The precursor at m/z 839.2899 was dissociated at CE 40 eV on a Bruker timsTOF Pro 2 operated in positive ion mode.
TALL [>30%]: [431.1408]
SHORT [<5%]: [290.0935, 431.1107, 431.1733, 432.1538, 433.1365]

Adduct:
[2M+Na]+
Deduce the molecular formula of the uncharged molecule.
C23H24N2O3S
